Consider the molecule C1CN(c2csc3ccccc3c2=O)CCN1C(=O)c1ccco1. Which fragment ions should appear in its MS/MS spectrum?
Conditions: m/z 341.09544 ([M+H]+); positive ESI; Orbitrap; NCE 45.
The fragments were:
m/e;I(rel)
71.05997;4
95.01241;100
138.05478;61
164.07056;36
165.06587;5
187.02133;7
204.04803;7
341.09656;6
